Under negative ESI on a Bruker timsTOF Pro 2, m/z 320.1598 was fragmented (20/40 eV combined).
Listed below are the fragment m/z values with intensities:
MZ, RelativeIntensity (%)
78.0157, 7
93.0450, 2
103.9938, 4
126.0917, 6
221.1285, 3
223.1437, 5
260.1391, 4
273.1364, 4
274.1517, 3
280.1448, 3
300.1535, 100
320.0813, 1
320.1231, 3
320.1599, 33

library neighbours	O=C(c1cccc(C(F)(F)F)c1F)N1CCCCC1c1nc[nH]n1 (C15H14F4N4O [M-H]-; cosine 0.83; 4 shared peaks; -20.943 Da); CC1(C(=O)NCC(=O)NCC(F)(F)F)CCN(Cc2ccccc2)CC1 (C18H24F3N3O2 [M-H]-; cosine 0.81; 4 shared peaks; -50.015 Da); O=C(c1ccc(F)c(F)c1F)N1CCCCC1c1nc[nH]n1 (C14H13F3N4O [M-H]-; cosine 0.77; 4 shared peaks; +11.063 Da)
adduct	[M-H]-
candidate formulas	C14H22F3N3O2 (+2.1 ppm), C12H19N9O2 (+2.8 ppm), C9H23N9O2S (-7.7 ppm); 27 CHNOPSFCl formulas within 10 ppm
formula	C14H22F3N3O2
fragments	300.1535 C14H20F2N3O2-, 126.0917 C7H12NO-, 78.0157 C2H2F2N-
smiles	O=C(NCC(F)(F)F)NC1CCN(C(=O)C2CCCCC2)C1
